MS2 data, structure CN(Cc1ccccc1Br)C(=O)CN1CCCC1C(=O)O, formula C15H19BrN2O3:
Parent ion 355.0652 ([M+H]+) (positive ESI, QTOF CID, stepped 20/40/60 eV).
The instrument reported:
70.0654, 215 <C4H8N+>
82.0655, 159 <C5H8N+>
100.0761, 618 <C5H10NO+>
128.0711, 999 <C6H10NO2+>
168.9651, 82 <C7H6Br+>
309.0602, 138 <C14H18BrN2O+>
355.0655, 153 <C15H20BrN2O3+>
